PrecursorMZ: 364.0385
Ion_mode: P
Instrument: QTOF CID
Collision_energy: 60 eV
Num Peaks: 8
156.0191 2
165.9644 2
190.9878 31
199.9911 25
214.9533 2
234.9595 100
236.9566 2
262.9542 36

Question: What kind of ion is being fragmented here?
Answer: [M+H]+
Question: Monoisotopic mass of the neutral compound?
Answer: 363.0308
Question: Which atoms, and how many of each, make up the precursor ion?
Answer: C15H14ClF3NO2S+
Question: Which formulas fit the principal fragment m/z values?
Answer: 262.9542 C10H3ClF3OS+, 234.9595 C9H3ClF3S+
Question: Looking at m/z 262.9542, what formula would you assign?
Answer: C10H3ClF3OS+
Question: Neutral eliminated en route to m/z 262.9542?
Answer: C5H11NO
Question: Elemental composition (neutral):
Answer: C15H13ClF3NO2S
Question: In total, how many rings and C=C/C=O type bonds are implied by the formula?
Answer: 8
Question: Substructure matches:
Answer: amide; alcohol; benzene ring; pyrrolidine; thiophene; trifluoromethyl; aryl chloride
Question: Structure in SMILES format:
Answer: CC1(O)CCN(C(=O)c2sc3cc(C(F)(F)F)ccc3c2Cl)C1
